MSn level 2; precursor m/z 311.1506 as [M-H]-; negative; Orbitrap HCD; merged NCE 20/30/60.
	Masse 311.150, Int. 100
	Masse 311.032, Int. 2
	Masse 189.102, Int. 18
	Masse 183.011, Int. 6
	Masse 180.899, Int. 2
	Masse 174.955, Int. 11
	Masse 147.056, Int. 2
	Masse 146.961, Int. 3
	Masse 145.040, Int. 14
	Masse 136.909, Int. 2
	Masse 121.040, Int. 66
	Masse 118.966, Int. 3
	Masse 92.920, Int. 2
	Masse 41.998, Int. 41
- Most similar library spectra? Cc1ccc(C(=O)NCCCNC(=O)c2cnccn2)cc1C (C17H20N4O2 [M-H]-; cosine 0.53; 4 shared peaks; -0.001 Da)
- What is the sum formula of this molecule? C17H20N4O2
- Annotated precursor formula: C17H19N4O2-
- Are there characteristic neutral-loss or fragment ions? 41.998 = cyanate
- Which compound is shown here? 5-(diethylammonio)-2-{(E)-[2-(pyridin-4-ylcarbonyl)hydrazinylidene]methyl}phenolate
- Structure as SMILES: CCN(CC)c1ccc(C=NNC(=O)c2ccncc2)c(O)c1
